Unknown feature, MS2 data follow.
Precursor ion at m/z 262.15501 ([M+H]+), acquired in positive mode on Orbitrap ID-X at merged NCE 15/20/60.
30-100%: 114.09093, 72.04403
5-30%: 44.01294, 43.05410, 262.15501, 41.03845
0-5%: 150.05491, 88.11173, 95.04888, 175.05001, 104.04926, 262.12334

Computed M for [M+H]+: 262.15501 - 1.0073 = 261.1477
The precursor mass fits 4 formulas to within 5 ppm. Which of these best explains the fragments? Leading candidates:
C14H19N3O2 0.0 ppm, 100%
C7H19N9S -2.6 ppm, 14%
C9H20ClN7 +3.3 ppm, 12%
C11H20FN3O3 -4.4 ppm, 97%
Looks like C14H19N3O2 is the answer: fragments fit, 0.0 ppm, RDBE 7.
Explained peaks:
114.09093 C6H12NO+, loss of C8H8N2O
72.04403 C3H6NO+, loss of C11H14N2O
44.01294 CH2NO+, loss of C13H18N2O
43.05410 C3H7+, loss of C11H13N3O2
41.03845 C3H5+, loss of C11H15N3O2
Bond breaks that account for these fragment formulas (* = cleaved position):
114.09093 *C(=O)N(CC)C(C)C
72.04403 *C(=O)N(*)CC
All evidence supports C14H19N3O2 with the connectivity N(Cc1noc2ccccc12)C(=O)N(CC)C(C)C.
